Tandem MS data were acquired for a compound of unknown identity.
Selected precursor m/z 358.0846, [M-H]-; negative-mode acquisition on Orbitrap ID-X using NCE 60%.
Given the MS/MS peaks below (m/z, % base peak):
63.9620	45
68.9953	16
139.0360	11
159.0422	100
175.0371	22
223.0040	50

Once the [M-H]- adduct is accounted for, M = 358.0846 + 1.0073 = 359.0919 Da.
Note: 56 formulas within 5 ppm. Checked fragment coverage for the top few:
C10H22N3O7PS +0.7 ppm, 93%
C15H16F3N3O2S +1.0 ppm, 100%
C10H14FN9O3S -1.6 ppm, 93%
C13H13N9O2S +1.6 ppm, 93%
For C15H16F3N3O2S, m/z 68.9953 corresponds to CF3-; C13H13N9O2S offers no such fragment.
Final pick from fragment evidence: C15H16F3N3O2S, at +1.0 ppm, RDBE 8.
Identify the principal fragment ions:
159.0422 C8H6F3-, loss of C7H9N3O2S
139.0360 C8H5F2-, loss of C7H10FN3O2S
68.9953 CF3-, loss of C14H15N3O2S
63.9620 O2S-, loss of C15H15F3N3
Cleaved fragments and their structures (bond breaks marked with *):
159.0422 *c1ccc(CC(F)(F)F)cc1
68.9953 *C(F)(F)F
Match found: C15H16F3N3O2S / O=S(=O)(Nc1cnn2c1CCCC2)c1ccc(CC(F)(F)F)cc1
